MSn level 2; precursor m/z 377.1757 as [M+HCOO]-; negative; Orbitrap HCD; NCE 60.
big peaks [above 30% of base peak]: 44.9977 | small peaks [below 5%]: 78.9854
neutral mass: 332.1770
formula: C15H28N2O4S
precursor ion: C16H29N2O6S-
smiles: CS(=O)(=O)C1CCCN(C(=O)NCCC2CCOCC2)CC1
